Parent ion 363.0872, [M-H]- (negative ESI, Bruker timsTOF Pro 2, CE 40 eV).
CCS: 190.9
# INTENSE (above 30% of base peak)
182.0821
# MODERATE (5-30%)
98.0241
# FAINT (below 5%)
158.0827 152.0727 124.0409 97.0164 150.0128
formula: C16H17ClN4O4
smiles: O=C(O)CN(C(=O)c1cn(-c2ccccc2Cl)nn1)C1CCOCC1
